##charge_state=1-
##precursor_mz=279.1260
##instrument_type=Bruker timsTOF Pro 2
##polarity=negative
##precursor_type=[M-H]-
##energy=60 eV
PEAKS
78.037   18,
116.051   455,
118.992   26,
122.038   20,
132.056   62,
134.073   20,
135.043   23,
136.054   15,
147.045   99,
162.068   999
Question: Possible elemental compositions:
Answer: C8H18ClFN8 (+2.1 ppm), C14H21N2O2P (-2.8 ppm), C16H16N4O (+3.1 ppm), C12H21FO6 (+3.8 ppm), C12H24O5S (-4.2 ppm); 21 CHNOPSFCl formulas within 10 ppm
Question: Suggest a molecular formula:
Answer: C16H16N4O
Question: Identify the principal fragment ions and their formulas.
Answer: 162.068 C8H8N3O-, 147.045 C7H5N3O-, 116.051 C8H6N-
Question: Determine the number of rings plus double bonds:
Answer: 11
Question: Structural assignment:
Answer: Cc1ccc(C(=O)Nc2[nH]nc(C3CC3)c2C)cc1C#N
